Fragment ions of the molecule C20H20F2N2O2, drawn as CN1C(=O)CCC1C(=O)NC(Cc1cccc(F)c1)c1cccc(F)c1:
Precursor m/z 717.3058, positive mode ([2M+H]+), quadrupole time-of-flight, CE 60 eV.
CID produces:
**big peaks (30-100%)** 217.0826 [C14H11F2+]	98.0600 [C5H8NO+]
**mid-size peaks (5-30%)** 143.0820 [C6H11N2O2+]
**small peaks (0-5%)** 121.0463
